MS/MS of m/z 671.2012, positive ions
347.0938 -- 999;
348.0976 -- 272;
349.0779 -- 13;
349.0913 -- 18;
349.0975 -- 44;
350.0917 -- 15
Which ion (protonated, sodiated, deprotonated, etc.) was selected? [2M+Na]+
From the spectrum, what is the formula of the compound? C17H16N4OS
Fragment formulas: 347.0938 C17H16N4NaOS+
Which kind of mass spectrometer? Bruker timsTOF Pro 2
Which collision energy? 20 eV
CCS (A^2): 232.0
